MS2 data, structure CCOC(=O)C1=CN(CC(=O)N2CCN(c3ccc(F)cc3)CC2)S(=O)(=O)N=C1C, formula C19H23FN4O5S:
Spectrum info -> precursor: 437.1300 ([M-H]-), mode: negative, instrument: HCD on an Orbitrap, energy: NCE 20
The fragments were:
(437.1274;100) | (193.0603;54) | (167.0812;21) | (165.0655;17) | (373.1657;17) | (179.0975;9) | (327.1241;7) | (136.0556;7) | (299.1289;5) | (139.0501;4) | (348.1346;2) | (124.0064;2)
